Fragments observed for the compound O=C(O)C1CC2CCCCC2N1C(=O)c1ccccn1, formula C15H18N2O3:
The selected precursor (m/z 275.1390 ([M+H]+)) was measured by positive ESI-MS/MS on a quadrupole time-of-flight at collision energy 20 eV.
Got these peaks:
dominant (>30%):
229.134 [C14H17N2O+] 275.139 [C15H19N2O3+]
intermediate (5-30%):
106.029 [C6H4NO+] 123.056 [C6H7N2O+] 124.113 [C8H14N+] 149.072 [C8H9N2O+]
minor (<5%):
107.086 [C8H11+] 135.082 [C9H11O+] 179.046 [C8H7N2O3+] 211.124 [C14H15N2+]
CCS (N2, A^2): 161.4
